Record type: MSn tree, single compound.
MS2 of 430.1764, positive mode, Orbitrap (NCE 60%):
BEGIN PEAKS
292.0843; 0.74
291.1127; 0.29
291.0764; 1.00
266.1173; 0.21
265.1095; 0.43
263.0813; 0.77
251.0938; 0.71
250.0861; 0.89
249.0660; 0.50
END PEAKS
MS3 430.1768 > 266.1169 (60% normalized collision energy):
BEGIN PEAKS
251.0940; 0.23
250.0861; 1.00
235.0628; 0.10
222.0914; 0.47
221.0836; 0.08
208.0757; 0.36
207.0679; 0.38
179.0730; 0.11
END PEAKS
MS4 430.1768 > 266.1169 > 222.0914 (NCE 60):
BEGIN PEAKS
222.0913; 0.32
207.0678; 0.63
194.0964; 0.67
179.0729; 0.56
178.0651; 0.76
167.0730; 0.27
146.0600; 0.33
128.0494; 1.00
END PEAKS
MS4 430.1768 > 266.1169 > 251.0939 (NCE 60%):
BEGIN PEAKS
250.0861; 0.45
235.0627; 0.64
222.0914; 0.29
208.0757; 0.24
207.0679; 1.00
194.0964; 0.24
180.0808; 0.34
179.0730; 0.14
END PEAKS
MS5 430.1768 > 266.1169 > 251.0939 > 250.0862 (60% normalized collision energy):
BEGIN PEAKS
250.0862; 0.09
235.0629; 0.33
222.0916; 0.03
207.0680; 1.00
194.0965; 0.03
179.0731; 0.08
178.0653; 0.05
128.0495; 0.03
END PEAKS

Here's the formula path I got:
C25H24N3O4+ -(C8H8N2O2)-> C17H16NO2+ -(C2H4O)-> C15H12NO+
C25H24N3O4+ -(C8H8N2O2)-> C17H16NO2+ -(CH3)-> C16H13NO2+ -(H)-> C16H12NO2+
1. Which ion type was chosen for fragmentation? [M+H]+
2. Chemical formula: C25H23N3O4
3. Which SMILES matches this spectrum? COc1ccc(-c2cc(C(=O)NN=C(C)c3ccc(C)o3)c3ccccc3n2)c(OC)c1
